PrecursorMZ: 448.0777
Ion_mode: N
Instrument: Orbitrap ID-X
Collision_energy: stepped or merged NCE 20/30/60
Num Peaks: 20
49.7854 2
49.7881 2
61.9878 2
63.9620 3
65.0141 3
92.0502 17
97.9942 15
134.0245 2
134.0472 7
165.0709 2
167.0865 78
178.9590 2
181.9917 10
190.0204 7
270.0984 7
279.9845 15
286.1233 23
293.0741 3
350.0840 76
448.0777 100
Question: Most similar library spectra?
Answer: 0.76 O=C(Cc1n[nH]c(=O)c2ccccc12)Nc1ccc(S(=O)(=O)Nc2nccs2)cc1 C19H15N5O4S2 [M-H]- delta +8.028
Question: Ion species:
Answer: [M-H]-
Question: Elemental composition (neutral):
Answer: C23H19N3O3S2
Question: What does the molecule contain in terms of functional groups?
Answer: amide, sulfonamide, benzene ring, thiazole
Question: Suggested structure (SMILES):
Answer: O=C(Nc1ccc(S(=O)(=O)Nc2nccs2)cc1)C(c1ccccc1)c1ccccc1
